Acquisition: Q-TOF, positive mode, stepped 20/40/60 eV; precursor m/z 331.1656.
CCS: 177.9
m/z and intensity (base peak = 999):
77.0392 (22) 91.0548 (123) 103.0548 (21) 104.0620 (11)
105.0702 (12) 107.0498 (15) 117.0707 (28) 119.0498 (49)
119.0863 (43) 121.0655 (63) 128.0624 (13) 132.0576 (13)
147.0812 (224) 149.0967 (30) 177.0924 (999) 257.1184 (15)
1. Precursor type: [M+H]+
2. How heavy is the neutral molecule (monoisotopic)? 330.1580
3. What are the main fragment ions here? 177.0924 C11H13O2+; 149.0967 C10H13O+; 147.0812 C10H11O+; 121.0655 C8H9O+; 119.0863 C9H11+; 119.0498 C8H7O+; 91.0548 C7H7+
4. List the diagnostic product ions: 91.0548 = benzyl/tropylium; 77.0392 = phenyl
5. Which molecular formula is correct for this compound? C18H22N2O4
6. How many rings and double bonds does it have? 9
7. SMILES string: COc1cc2c(cc1CN(CC(N)=O)Cc1ccco1)OC(C)C2
